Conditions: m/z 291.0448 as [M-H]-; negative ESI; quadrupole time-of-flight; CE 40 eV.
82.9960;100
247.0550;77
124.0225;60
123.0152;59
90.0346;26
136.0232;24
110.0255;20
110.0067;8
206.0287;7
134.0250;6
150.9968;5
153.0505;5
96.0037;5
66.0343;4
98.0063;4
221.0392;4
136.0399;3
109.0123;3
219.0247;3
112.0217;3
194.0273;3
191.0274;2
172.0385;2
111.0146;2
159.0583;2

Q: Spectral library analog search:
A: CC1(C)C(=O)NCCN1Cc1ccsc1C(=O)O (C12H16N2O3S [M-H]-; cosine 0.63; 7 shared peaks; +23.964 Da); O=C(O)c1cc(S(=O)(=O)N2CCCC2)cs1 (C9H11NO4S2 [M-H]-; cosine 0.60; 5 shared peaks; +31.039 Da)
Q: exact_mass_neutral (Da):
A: 292.0518
Q: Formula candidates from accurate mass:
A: C13H18ClFS2 (-0.6 ppm), C13H12N2O4S (+1.0 ppm), C11H14F2N2OS2 (+1.8 ppm); 64 CHNOPSFCl formulas within 10 ppm
Q: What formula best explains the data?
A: C13H12N2O4S
Q: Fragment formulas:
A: 247.0550 C12H11N2O2S-; 124.0225 C6H6NS-; 123.0152 C6H5NS-
Q: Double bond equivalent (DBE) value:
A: 9
Q: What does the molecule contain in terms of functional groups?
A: carboxylic acid; amide; pyrrolidine; furan; thiazole
Q: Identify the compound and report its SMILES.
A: c1(C(=O)N2CCCC2c2nc(C(=O)O)cs2)ccco1
Q: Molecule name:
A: 2-[1-(furan-2-carbonyl)pyrrolidin-2-yl]-1,3-thiazole-4-carboxylic acid
